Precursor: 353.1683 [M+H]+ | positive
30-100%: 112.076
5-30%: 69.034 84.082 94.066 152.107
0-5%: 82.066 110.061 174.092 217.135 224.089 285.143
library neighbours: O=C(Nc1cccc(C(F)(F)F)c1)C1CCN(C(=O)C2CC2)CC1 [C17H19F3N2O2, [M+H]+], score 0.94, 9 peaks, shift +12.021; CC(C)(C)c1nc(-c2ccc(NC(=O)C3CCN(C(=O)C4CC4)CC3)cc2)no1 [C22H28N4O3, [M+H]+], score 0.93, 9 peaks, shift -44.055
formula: C18H22F2N2O3
precursor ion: C18H23F2N2O3+
diagnostic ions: 84.082 = tetrahydropyridinium (piperidine type)
groups: amide; benzene ring; piperidine
smiles: Cc1ccc(NC(=O)C2CCN(C(=O)C3CC3)CC2)cc1OC(F)F
instrument: Bruker timsTOF Pro 2
collision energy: 40 eV
ccs: 183.4
